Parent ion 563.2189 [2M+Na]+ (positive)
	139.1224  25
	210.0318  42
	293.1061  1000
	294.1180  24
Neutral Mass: 270.1150
Formula: C11H18N4O2S
Precursor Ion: C22H36N8NaO4S2+
Rdbe: 5
Smiles: CC1CN(C2CC2)CCN1S(=O)(=O)c1ncc[nH]1
Instrument: Bruker timsTOF Pro 2
Collision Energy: 40 eV
Ccs: 234.6
